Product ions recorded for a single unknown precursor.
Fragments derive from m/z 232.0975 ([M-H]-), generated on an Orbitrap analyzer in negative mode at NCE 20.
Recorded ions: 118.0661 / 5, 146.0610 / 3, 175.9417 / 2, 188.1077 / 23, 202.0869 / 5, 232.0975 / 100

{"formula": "C13H15NO3", "smiles": "CC(c1ccccc1)N1CC(C(=O)O)CC1=O"}
